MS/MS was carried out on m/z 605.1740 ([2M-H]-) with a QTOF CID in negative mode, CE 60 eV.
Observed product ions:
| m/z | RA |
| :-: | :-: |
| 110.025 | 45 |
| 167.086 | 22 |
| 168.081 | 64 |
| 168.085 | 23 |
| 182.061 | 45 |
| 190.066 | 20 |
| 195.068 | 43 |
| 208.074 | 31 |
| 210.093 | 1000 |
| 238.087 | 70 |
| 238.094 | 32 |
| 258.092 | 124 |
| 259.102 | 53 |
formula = C16H14FNO4
fragments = 238.087 C15H12NO2-, 110.025 C5H4NO2-
smiles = O=C(O)c1coc(C(=O)NCC2(c3ccccc3F)CC2)c1
name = 5-({[1-(2-fluorophenyl)cyclopropyl]methyl}carbamoyl)furan-3-carboxylic acid
